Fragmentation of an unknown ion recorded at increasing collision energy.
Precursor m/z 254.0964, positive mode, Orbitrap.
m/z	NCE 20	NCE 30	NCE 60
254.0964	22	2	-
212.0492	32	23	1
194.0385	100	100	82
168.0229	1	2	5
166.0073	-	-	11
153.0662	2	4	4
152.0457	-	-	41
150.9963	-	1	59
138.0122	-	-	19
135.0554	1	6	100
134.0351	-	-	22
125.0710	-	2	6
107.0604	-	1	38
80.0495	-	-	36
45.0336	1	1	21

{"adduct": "[M+H]+", "fragments": "212.0492 C8H10N3O2S+, 194.0385 C8H8N3OS+, 166.0073 C6H4N3OS+, 150.9963 C6H3N2OS+, 138.0122 C5H4N3S+, 45.0336 C2H5O+", "formula": "C11H15N3O2S", "smiles": "CC(C)OCCn1c(=S)[nH]c(=O)c2[nH]ccc21", "name": "Verdiperstat"}
